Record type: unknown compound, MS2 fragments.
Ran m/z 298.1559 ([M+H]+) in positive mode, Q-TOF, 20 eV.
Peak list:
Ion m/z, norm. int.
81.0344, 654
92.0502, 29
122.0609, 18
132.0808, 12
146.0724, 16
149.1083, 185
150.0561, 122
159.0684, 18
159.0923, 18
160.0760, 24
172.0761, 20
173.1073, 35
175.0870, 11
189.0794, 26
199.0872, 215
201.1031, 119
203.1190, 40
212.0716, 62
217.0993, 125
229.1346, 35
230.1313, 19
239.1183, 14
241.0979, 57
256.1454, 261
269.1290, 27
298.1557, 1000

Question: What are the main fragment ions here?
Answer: 256.1454 C15H18N3O+; 199.0872 C12H11N2O+; 150.0561 C8H8NO2+; 149.1083 C9H13N2+; 81.0344 C5H5O+
Question: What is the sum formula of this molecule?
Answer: C17H19N3O2
Question: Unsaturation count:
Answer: 10
Question: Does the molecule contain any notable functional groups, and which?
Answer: lactam; secondary amine; pyridine; furan
Question: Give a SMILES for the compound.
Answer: O=C1CC(NCc2ccco2)C(c2cccnc2)N1C1CC1
